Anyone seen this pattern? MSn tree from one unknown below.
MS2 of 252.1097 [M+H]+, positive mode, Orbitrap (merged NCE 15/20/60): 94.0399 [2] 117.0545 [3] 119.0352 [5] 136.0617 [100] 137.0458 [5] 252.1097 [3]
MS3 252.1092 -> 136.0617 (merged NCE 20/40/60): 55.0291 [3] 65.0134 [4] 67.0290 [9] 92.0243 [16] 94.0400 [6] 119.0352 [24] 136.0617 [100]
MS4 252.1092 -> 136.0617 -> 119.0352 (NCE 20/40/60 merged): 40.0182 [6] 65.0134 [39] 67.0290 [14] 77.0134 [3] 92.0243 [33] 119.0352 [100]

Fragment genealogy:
C10H14N5O3+ -(C5H8O3)-> C5H6N5+ -(H3N)-> C5H3N4+
Molecular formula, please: C10H13N5O3
What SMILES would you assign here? Nc1ncnc2c1ncn2C1CC(O)C(CO)O1
What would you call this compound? 2'-deoxyadenosine
